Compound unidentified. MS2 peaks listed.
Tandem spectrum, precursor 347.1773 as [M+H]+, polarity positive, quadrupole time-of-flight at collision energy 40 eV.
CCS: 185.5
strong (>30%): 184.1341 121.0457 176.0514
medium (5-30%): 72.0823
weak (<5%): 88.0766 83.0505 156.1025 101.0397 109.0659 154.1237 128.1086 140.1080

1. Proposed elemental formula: C19H23FN2O3
2. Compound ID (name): 11-{[5-(4-fluorophenyl)-1,3-oxazol-2-yl]methyl}-3,8-dioxa-11-azaspiro[5.6]dodecane
3. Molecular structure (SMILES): Fc1ccc(-c2cnc(CN3CCOCC4(CCOCC4)C3)o2)cc1
